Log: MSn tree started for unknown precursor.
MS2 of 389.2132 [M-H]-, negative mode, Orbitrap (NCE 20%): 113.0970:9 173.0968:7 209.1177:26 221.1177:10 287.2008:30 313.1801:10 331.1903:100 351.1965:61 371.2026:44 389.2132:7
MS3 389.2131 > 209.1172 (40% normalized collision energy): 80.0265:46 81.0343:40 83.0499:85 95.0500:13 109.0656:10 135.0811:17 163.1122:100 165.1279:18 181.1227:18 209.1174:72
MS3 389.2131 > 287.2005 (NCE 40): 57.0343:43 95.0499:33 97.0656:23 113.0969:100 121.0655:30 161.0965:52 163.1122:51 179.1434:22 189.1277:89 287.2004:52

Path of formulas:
C20H31F2O5- -(C8H14F2O2)-> C12H17O3-
FORMULA: C20H32F2O5
NAME: Prostan-1-oic acid, 16,16-difluoro-11-hydroxy-9,15-dioxo-, (11alpha)-
SMILES: CCCCC(F)(F)C(=O)CCC1C(O)CC(=O)C1CCCCCCC(=O)O
